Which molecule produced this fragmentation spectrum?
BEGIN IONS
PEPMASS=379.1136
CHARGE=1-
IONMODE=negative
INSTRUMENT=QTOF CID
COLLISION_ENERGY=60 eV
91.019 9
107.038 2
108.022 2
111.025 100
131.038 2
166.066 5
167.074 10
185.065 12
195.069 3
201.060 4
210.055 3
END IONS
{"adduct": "[M-H]-", "neutral_mass": "380.1206", "precursor_ion": "C18H20FN2O4S-", "fragments": "111.025 C6H4FO-; 91.019 C6H3O-", "formula": "C18H21FN2O4S", "rdbe": "9", "groups": "amide; sulfonamide; benzene ring; aryl fluoride", "smiles": "CCN(CC)S(=O)(=O)c1ccc(NC(=O)COc2ccccc2F)cc1"}
